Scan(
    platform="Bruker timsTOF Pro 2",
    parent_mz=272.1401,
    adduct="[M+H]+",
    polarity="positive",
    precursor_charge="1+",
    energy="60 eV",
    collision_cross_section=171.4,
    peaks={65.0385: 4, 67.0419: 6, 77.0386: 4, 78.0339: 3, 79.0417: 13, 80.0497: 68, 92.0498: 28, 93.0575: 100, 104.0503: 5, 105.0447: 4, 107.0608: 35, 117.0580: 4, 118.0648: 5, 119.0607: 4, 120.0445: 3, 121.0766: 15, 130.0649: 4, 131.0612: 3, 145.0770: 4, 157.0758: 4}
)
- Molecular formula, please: C15H17N3O2
- What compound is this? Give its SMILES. CN(Cc1ccncc1)C(=O)c1onc2c1CCCC2
- Compound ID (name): N-methyl-N-[(pyridin-4-yl)methyl]-4,5,6,7-tetrahydro-2,1-benzoxazole-3-carboxamide
